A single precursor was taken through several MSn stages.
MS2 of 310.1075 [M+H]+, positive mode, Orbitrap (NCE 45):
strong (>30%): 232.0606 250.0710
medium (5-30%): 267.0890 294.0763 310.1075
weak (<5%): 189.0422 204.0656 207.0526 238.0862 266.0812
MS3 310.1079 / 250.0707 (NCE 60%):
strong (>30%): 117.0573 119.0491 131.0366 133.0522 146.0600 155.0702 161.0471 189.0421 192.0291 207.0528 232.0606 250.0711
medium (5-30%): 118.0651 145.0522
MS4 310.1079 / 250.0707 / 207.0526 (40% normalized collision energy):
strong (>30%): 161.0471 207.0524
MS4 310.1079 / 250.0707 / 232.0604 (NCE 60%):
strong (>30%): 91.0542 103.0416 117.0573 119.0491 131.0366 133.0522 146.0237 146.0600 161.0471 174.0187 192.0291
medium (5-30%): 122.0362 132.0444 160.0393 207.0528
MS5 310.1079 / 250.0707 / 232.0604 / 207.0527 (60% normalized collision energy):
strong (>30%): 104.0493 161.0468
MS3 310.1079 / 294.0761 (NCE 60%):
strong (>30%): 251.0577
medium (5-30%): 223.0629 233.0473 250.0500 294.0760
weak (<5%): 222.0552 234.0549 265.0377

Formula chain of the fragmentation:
C18H16NO4+, minus CH4 gives C17H12NO4+
Q: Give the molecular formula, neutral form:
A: C18H15NO4
Q: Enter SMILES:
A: c1ccccc1C(=O)c1c[nH]c2cc(OC)cc(OC)c2c1=O
